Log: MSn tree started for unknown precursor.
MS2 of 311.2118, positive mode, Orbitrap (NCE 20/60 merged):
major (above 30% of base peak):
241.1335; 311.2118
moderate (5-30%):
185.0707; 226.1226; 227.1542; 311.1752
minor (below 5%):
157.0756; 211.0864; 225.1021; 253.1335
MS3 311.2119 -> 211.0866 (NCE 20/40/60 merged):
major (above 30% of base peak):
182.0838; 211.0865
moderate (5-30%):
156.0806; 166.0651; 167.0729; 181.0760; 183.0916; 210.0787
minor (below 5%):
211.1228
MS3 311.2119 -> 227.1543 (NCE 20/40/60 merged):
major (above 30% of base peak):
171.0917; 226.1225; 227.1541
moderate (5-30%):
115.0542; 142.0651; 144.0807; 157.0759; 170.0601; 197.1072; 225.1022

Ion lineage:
C20H27N2O+ -(C7H16)-> C13H11N2O+
C20H27N2O+ -(C5H8O)-> C15H19N2+
ADDUCT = [M+H]+
FORMULA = C20H26N2O
NAME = 3,3-dimethyl-9-(pentylamino)-3,4-dihydro-1(2H)-acridinone
SMILES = CCCCCNc1c2c(nc3ccccc13)CC(C)(C)CC2=O
